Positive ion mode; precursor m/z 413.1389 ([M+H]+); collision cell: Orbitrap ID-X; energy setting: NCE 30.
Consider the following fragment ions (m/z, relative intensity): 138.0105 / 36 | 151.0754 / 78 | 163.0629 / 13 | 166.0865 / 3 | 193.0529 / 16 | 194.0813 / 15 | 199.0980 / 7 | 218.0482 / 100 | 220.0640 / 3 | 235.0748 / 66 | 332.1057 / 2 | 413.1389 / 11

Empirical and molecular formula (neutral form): C21H21ClN4O3. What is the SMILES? N(=Cc1c(C)nn(-c2ccccc2)c1Cl)NC(=O)Cc1ccc(OC)c(OC)c1.
